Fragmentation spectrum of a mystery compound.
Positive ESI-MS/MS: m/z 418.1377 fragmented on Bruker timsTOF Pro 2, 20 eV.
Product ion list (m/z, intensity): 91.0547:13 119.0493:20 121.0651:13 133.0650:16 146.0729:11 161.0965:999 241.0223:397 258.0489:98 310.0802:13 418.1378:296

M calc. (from [M+H]+): 418.1377 - 1.0073 = 417.1304 Da
178 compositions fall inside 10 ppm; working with C21H18F3N3O3 (+1.0 ppm; RDBE 13).
Fragment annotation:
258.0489 C10H7F3N3O2+, loss of C11H12O
241.0223 C10H4F3N2O2+, loss of C11H15NO
161.0965 C11H13O+, loss of C10H6F3N3O2
Putative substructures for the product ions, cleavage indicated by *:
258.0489 *NC(=O)c1cccc(-c2noc(C(F)(F)F)n2)c1
241.0223 *C(=O)c1cccc(-c2noc(C(F)(F)F)n2)c1
161.0965 *CC1(c2ccccc2OC)CC1
ID: COc1ccccc1C1(CNC(=O)c2cccc(-c3noc(C(F)(F)F)n3)c2)CC1  FORMULA: C21H18F3N3O3
Heads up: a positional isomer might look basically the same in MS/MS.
